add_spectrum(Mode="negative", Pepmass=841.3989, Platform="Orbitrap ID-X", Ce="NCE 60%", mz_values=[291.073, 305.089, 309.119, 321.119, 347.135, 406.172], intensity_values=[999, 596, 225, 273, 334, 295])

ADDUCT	[M+Cl]-
FORMULA	C42H56F2N8O6
CLASS	Carboxylic acids and derivatives / Amino acids, peptides, and analogues
GROUPS	amide, alcohol, secondary amine, benzene ring, indole, pyrrolidine, aryl fluoride
SMILES	CCC(NC(=O)C(C)NC)C(=O)N1CC(O)CC1Cc1c(-c2[nH]c3cc(F)ccc3c2CC2CC(O)CN2C(=O)C(CC)NC(=O)C(C)NC)[nH]c2cc(F)ccc12
NAME	Birinapant
